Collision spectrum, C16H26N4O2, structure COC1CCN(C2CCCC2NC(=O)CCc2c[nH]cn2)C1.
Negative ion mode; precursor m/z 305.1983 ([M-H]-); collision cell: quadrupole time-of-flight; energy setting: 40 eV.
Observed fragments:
95.062, 7 "C5H7N2-"
118.042, 6 "C6H4N3-"
120.055, 8 "C6H6N3-"
121.041, 100 "C6H5N2O-"
124.076, 22 "C7H10NO-"
138.066, 2 "C6H8N3O-"
193.134, 9 "C11H17N2O-"
305.199, 72 "C16H25N4O2-"
Collision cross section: 176.6
